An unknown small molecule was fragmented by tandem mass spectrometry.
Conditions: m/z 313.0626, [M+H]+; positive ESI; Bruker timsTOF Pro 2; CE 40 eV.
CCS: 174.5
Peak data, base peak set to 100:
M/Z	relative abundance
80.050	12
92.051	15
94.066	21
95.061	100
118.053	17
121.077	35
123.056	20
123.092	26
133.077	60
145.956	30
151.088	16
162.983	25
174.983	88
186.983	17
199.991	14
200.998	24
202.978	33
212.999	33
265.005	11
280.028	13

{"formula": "C13H14Cl2N4O", "smiles": "Cn1cc(C2OCCC2Nc2ncc(Cl)cc2Cl)cn1"}
